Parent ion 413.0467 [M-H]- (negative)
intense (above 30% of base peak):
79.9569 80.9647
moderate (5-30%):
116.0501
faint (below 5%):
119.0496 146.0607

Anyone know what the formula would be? C16H18N2O7S2. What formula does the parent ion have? C16H17N2O7S2-. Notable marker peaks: 79.9569 = SO3 radical anion. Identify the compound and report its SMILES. CC1(C)SC2C(NC(=O)C(c3ccccc3)S(=O)(=O)O)C(=O)N2C1C(=O)O. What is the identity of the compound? Sulbenicillin. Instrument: Orbitrap ID-X. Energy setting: NCE 60%.
